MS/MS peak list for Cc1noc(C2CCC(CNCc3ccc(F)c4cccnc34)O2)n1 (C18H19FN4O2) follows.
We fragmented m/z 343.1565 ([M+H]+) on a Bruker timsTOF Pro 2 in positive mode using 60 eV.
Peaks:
Abundant (30-100%): m/z 160.0568 [C10H7FN+]
Less abundant (5-30%): m/z 159.0486 [C10H6FN+],140.0499 [C10H6N+],134.0414,133.0456
